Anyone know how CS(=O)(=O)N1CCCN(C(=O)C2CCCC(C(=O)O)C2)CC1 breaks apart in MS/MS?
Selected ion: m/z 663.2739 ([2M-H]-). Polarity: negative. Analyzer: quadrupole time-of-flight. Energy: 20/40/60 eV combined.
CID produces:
# short [<5%]
153.055 [C8H9O3-],177.070 [C6H13N2O2S-]
# medium [5-30%]
253.156 [C13H21N2O3-],663.272
# tall [>30%]
331.133 [C14H23N2O5S-]
